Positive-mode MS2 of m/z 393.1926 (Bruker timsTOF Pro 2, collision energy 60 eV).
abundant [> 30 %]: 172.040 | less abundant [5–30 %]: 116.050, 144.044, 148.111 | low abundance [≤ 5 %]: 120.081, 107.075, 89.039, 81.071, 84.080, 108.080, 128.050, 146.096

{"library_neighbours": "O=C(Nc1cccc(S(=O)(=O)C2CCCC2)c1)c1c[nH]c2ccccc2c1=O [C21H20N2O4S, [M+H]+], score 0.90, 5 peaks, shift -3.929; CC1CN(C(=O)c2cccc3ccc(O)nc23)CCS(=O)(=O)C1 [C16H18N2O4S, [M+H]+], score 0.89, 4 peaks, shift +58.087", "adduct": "[M+H]+", "formula": "C22H24N4O3", "precursor_ion": "C22H25N4O3+", "smiles": "Cn1cccc1C1CCCCN1C(=O)CNC(=O)c1cnc2ccccc2c1O"}
